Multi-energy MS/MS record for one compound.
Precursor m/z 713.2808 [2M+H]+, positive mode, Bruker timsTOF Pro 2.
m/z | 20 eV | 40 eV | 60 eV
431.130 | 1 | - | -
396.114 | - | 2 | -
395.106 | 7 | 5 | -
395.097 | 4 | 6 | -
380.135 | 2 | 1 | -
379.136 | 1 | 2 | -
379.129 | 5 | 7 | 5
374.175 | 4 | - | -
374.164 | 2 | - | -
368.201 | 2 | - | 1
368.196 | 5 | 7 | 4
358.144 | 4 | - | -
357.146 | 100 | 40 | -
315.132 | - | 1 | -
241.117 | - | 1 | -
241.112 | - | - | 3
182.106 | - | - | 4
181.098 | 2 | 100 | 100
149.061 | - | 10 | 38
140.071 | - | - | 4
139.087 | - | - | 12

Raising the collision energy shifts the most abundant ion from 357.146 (C19H21N2O5+) to 181.098 (C9H13N2O2+).
Formula: C19H20N2O5
Smiles: COc1ccc(NC(C)=O)cc1NC(=O)Cc1ccc2c(c1)OCCO2
